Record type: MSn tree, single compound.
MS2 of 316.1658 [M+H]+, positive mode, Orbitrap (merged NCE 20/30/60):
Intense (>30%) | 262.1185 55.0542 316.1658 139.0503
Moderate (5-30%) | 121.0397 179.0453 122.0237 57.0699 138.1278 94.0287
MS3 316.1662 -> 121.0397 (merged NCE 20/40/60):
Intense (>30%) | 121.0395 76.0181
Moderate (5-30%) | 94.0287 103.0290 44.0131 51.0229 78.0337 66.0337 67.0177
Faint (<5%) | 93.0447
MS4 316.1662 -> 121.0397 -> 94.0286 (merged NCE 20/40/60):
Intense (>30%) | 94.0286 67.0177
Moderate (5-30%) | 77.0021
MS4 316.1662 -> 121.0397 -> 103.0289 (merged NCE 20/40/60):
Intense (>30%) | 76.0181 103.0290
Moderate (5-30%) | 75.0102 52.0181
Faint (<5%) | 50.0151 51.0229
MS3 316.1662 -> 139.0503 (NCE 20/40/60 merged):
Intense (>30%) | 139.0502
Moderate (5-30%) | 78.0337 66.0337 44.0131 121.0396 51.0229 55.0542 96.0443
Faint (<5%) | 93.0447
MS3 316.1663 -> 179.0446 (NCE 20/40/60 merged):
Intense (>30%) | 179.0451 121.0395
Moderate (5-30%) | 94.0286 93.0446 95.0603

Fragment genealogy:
C17H22N3O3+ -(C11H17NO2)-> C6H5N2O+ -(CHN)-> C5H4NO+
C17H22N3O3+ -(C11H17NO2)-> C6H5N2O+ -(H2O)-> C6H3N2+
C17H22N3O3+ -(C11H15NO)-> C6H7N2O2+
FORMULA: C17H21N3O3
SMILES: CC(C)(C)c1cc(NC(=O)c2ccnc(OCC3CC3)c2)on1
